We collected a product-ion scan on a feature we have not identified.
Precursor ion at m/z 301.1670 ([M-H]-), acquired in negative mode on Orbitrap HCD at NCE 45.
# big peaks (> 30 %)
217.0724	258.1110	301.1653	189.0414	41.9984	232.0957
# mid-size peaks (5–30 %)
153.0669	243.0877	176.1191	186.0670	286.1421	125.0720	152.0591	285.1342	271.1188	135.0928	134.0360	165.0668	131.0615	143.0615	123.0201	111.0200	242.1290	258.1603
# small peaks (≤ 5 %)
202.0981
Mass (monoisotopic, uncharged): 302.1743. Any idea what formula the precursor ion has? C16H21N4O2-. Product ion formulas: 258.1110 C13H14N4O2-; 243.0877 C12H11N4O2-; 232.0957 C11H12N4O2-; 217.0724 C10H9N4O2-; 189.0414 C8H5N4O2-; 176.1191 C10H14N3-; 153.0669 C7H9N2O2-; 41.9984 CNO-. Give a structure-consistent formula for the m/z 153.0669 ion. C7H9N2O2-. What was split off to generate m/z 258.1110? C3H7. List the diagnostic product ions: 41.9984 = cyanate. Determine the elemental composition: C16H22N4O2. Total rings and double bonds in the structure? 8. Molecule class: Carboxylic acids and derivatives / Amino acids, peptides, and analogues. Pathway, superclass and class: Alkaloids; Histidine alkaloids. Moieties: lactam, piperazine, imidazole. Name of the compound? Aurantiamine. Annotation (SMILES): C=CC(C)(C)c1[nH]cnc1C=C1NC(=O)C(C(C)C)NC1=O.
